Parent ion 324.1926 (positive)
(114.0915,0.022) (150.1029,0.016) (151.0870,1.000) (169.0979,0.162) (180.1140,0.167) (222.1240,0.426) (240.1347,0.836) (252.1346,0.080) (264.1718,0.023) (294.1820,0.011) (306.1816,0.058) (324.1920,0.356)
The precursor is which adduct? [M+H]+
Molecular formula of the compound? C16H25N3O4
Major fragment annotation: 306.1816 C16H24N3O3+, 252.1346 C12H18N3O3+, 240.1347 C11H18N3O3+, 222.1240 C11H16N3O2+, 180.1140 C9H14N3O+, 151.0870 C8H11N2O+
Structure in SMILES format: c1c(C(=O)N(CCC(=O)O)C2CCOCC2)nn(C)c1C(C)C
Which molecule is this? 3-{1-[1-methyl-5-(propan-2-yl)-1H-pyrazol-3-yl]-N-(oxan-4-yl)formamido}propanoic acid
Instrument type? Bruker timsTOF Pro 2
CE: 20 eV
Collision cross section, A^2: 179.0
